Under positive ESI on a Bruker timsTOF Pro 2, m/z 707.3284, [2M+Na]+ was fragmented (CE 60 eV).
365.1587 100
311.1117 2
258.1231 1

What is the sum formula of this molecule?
C18H22N4O3
Exercise: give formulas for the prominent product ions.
365.1587 C18H22N4NaO3+
Elucidated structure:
Cc1c(C(=O)NCc2ccc(OCC3CC3)nc2)nn2c1OCCC2
